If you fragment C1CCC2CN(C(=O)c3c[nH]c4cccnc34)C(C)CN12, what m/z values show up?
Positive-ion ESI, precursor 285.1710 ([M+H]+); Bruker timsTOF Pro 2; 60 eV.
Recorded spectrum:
ABUNDANT, 30-100%: 117.045 [C7H5N2+] / 145.040 [C8H5N2O+]
LESS ABUNDANT, 5-30%: 84.081 [C5H10N+] / 90.034 / 96.081 [C6H10N+] / 124.112 [C8H14N+] / 141.138 [C8H17N2+]
LOW ABUNDANCE, 0-5%: 139.123 [C8H15N2+]
